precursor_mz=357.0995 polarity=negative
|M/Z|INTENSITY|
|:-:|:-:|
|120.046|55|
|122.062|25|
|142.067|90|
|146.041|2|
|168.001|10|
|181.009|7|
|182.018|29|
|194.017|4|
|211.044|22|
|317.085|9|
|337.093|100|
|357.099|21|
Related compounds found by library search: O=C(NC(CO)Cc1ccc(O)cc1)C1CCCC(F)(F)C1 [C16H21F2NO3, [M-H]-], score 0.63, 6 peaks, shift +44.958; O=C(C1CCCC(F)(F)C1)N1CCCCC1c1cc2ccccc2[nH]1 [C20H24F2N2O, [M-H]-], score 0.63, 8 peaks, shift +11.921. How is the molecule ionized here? [M-H]-. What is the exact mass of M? 358.1060. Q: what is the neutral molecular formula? C17H18ClF3N2O. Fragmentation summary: 337.093 C17H16ClF2N2O-; 142.067 C7H9FNO-; 120.046 C7H6NO-. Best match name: N-[2-(5-chloro-6-fluoro-1H-indol-3-yl)ethyl]-3,3-difluorocyclohexane-1-carboxamide. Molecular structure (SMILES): O=C(NCCc1c[nH]c2cc(F)c(Cl)cc12)C1CCCC(F)(F)C1. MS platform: Bruker timsTOF Pro 2. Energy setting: 40 eV. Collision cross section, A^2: 175.0.
